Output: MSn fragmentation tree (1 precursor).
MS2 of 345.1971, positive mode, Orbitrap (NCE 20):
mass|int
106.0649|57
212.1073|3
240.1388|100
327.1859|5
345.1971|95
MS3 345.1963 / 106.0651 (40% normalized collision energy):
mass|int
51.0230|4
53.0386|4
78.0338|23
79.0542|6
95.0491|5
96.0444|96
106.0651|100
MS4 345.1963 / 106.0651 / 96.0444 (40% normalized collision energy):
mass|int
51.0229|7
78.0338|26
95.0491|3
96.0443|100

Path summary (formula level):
C23H25N2O+, minus C16H17NO gives C7H8N+
1. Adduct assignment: [M+H]+
2. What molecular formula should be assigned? C23H24N2O
3. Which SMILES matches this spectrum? c1(CCC(C)(CCc2ccccn2)C(=O)c2ccccc2)ccccn1
